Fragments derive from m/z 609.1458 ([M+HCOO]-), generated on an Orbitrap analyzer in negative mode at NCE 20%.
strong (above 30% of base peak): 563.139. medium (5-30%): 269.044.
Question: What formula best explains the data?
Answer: C26H28O14
Question: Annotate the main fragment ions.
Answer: 563.139 C26H27O14-
Question: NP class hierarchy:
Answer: Shikimates and Phenylpropanoids; Flavonoids; Flavones
Question: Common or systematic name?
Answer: apiin
Question: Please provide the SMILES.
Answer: OC1C(CO)OC(Oc2cc(O)c3c(=O)cc(-c4ccc(O)cc4)oc3c2)C(OC2OCC(O)(CO)C2O)C1O
Question: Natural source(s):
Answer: Petroselinum crispum, Linum salsoloides, Limonium axillare, Lens culinaris and 1 more
